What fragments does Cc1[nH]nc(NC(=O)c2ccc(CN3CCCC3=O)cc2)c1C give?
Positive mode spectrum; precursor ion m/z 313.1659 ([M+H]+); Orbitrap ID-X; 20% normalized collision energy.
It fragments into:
# | Mass | abundance [%]
1 | 313.1666 | 100
2 | 295.1560 | 63
3 | 228.1135 | 5
4 | 202.0865 | 12
